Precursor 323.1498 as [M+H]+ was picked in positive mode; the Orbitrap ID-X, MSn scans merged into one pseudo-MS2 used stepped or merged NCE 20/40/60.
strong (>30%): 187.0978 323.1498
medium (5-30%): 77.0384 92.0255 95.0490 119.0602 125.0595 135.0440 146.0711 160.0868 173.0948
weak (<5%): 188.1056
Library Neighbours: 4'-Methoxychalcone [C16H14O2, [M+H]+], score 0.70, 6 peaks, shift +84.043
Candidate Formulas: C18H18N4O2 (-1.4 ppm), C17H22O6 (+2.7 ppm), C15H27FO2S2 (-3.5 ppm), C15H19FN4O3 (-5.0 ppm); 21 CHNOPSFCl formulas within 5 ppm
Formula: C18H18N4O2
Fragments: 187.0978 C10H11N4+, 160.0868 C9H10N3+, 135.0440 C8H7O2+, 95.0490 C6H7O+, 92.0255 C6H4O+
Rdbe: 12
Smiles: COc1cccc(C(=O)NCc2ccnc(-c3cnn(C)c3)c2)c1
